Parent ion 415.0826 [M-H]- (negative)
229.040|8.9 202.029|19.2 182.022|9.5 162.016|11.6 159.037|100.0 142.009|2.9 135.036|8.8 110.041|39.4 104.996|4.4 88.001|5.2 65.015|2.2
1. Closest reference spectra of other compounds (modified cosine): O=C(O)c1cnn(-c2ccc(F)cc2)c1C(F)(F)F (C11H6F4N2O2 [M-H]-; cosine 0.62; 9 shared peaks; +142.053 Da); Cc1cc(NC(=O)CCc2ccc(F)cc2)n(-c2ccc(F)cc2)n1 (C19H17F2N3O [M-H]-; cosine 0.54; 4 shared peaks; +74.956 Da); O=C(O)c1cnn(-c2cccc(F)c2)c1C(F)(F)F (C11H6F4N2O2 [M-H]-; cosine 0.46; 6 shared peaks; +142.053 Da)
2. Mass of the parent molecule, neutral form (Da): 416.0896
3. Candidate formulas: C20H12F4N4O2 (+0.6 ppm), C10H22ClN8O4PS (-2.9 ppm), C14H23ClF2N4O2S2 (-4.9 ppm), C15H15F3N6O3S (+4.9 ppm), C15H19ClFN6O3P (-7.2 ppm); 262 CHNOPSFCl formulas within 10 ppm
4. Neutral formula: C20H12F4N4O2
5. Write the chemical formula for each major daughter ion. 159.037 C9H4FN2-
6. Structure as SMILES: O=C(Nc1ccc(-c2cnco2)cc1)c1cnn(-c2ccc(F)cc2)c1C(F)(F)F
7. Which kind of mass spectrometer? Bruker timsTOF Pro 2
8. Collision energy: 60 eV
9. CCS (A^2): 196.5
